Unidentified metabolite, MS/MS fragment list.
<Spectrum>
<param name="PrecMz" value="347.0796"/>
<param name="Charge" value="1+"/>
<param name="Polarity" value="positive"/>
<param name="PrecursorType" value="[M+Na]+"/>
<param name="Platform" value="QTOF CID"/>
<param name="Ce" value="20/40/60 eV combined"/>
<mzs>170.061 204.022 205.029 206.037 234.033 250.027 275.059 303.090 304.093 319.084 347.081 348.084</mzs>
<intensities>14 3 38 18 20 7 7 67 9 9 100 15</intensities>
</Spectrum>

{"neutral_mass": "324.0892", "precursor_ion": "C13H16N4NaO4S+", "fragments": "319.084 C12H16N4NaO3S+; 303.090 C12H16N4NaO2S+; 275.059 C12H11N4O2S+", "formula": "C13H16N4O4S", "smiles": "Cc1nc(S(=O)(=O)NCCc2cccc(C(=O)O)n2)cn1C"}
